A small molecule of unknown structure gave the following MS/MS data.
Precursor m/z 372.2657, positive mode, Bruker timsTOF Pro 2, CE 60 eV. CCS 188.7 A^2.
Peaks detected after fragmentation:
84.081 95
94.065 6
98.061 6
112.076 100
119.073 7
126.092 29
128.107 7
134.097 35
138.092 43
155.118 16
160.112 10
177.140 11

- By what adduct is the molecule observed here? [M+H]+
- What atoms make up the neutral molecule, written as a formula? C22H33N3O2
- Structure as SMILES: O=C(C1CCCN(C(=O)C(C)CC)C1)N1CCN(C)CC1c1ccccc1
